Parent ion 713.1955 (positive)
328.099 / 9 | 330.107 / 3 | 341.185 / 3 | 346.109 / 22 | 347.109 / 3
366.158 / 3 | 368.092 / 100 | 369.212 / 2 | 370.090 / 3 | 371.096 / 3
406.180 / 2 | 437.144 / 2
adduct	[2M+Na]+
formula	C18H19NO4S
fragments	368.092 C18H19NNaO4S+; 328.099 C16H19NNaO3S+
smiles	O=C(O)C(CNS(=O)(=O)c1ccc(C2CC2)cc1)c1ccccc1
instrument	Bruker timsTOF Pro 2
collision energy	20 eV
ccs	271.5
